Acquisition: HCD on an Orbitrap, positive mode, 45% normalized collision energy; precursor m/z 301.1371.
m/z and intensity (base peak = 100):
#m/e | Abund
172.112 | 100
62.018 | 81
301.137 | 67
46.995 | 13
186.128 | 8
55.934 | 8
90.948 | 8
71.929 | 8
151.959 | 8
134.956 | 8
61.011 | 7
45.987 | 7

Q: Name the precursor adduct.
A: [M+H]+
Q: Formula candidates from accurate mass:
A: C17H20N2OS (+0.6 ppm), C12H23F2O4P (-1.3 ppm), C13H23ClF2O3 (-1.8 ppm), C7H18F2N8OS (+2.0 ppm), C15H22FO3P (+2.5 ppm); 18 CHNOPSFCl formulas within 5 ppm
Q: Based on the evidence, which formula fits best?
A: C17H20N2OS
Q: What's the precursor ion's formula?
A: C17H21N2OS+
Q: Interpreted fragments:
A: 172.112 C12H14N+; 62.018 C2H6S+; 61.011 C2H5S+; 46.995 CH3S+; 45.987 CH2S+
Q: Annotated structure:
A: CCc1ccc2nc(C)cc(C(=O)N3CCSCC3)c2c1
Q: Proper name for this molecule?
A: 6-ETHYL-2-METHYL-4-(THIOMORPHOLINE-4-CARBONYL)QUINOLINE
